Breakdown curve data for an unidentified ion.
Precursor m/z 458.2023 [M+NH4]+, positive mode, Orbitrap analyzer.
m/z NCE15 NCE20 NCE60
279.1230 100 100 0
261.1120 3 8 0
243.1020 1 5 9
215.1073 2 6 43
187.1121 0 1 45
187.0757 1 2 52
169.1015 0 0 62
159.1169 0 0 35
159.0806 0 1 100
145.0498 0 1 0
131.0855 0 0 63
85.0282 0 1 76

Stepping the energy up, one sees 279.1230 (C15H19O5+) lose its lead to 159.0806 (C11H11O+).
1. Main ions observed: 279.1230 C15H19O5+; 215.1073 C14H15O2+; 187.1121 C13H15O+; 187.0757 C12H11O2+; 169.1015 C13H13+; 159.1169 C12H15+; 159.0806 C11H11O+; 131.0855 C10H11+
2. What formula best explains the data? C21H28O10
3. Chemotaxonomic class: Carbohydrates and carbohydrate conjugates
4. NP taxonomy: Terpenoids / Sesquiterpenoids / Guaiane sesquiterpenoids
5. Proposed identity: Cichorioside B
6. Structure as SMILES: CC1=C2C(=O)C=C(COC3OC(CO)C(O)C(O)C3O)C2C2OC(=O)C(C)C2C(O)C1
7. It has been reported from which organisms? Cichorium intybus, Cichorium endivia, Mulgedium pulchellum, Lactuca tatarica, among others
